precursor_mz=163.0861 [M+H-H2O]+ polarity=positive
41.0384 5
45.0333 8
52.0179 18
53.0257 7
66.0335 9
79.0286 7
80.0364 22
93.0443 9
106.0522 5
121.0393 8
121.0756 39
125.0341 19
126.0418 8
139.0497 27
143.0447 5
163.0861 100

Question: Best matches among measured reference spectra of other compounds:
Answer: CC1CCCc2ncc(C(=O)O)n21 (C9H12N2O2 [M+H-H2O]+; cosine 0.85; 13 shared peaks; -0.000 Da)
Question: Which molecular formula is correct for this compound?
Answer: C9H12N2O2
Question: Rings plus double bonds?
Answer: 5
Question: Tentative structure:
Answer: O=C(O)c1cn2c(n1)CCCC2C
Question: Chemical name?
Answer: 5-Methyl-5H,6H,7H,8H-imidazo[1,2-a]pyridine-2-carboxylic acid
Question: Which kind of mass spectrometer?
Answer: Orbitrap ID-X, MSn scans merged into one pseudo-MS2
Question: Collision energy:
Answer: NCE 20/40/45/60 merged
